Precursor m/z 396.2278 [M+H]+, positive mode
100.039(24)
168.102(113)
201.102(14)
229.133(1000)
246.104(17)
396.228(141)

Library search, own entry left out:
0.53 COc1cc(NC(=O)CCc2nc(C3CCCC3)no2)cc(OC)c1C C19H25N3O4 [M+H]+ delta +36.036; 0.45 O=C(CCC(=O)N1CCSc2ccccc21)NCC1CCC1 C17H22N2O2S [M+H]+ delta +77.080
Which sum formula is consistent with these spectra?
C23H29N3O3
Structure, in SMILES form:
O=C(NC1CCCC1)C1CC(=O)N(c2ccc3c(c2)CCN3C(=O)C2CCC2)C1
Instrument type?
Orbitrap ID-X
Energy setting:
NCE 30
